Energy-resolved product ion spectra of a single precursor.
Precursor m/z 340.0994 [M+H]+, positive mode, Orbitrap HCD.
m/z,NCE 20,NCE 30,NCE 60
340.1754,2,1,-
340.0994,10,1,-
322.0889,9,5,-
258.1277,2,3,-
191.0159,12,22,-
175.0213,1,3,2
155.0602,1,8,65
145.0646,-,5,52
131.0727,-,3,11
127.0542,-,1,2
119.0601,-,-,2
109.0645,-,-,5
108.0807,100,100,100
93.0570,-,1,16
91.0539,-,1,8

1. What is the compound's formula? C19H17NO3S
2. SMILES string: Cc1cccc(NC(=O)CS(=O)(=O)c2ccc3ccccc3c2)c1
